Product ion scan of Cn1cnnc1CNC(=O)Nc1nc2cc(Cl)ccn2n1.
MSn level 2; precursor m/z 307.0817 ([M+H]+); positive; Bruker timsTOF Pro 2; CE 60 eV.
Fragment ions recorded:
195.0072 (1.00); 169.0280 (0.19); 167.0124 (0.09); 160.0385 (0.18); 153.9944 (0.11); 153.0091 (0.12); 134.0593 (0.05); 132.0197 (0.06); 128.0138 (0.07); 127.0063 (0.10); 111.9954 (0.23); 99.9953 (0.16); 96.0561 (0.19); 92.0375 (0.21); 84.0563 (0.36); 76.0187 (0.06)
